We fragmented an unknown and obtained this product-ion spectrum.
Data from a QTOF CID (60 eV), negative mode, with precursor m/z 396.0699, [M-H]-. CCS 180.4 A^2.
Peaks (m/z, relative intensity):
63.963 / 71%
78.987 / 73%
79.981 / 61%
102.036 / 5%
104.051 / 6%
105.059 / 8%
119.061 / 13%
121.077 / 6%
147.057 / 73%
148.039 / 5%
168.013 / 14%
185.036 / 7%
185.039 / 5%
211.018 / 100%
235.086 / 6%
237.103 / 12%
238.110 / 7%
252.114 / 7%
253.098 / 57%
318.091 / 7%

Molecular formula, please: C16H19N3O5S2. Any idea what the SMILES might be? Cc1ccc(C(=O)Nc2ccc(C)c(S(N)(=O)=O)c2)cc1NS(C)(=O)=O.
